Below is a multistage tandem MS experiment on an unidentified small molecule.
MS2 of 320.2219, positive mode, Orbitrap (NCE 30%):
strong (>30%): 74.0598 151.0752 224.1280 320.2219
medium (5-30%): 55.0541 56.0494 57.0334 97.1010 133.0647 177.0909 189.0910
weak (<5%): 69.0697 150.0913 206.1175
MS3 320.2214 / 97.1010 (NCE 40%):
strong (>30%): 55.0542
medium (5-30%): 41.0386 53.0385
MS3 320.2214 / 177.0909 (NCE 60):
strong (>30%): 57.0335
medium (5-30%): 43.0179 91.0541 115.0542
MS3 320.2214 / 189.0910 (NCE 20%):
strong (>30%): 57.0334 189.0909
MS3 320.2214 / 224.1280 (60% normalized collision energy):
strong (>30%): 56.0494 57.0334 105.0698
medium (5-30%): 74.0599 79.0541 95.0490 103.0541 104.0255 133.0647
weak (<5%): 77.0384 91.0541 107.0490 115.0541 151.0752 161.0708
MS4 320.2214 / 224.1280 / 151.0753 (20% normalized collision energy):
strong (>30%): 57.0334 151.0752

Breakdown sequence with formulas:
C19H30NO3+, minus C12H17NO3 gives C7H13+
C19H30NO3+, minus C8H17NO gives C11H13O2+
C19H30NO3+, minus C7H17NO gives C12H13O2+
C19H30NO3+, minus C7H12 gives C12H18NO3+, minus C3H7NO gives C9H11O2+
Q: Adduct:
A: [M+H]+
Q: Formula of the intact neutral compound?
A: C19H29NO3
Q: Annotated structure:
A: CCC(=O)c1ccc(OCC(O)CNC2CCCCCC2)cc1
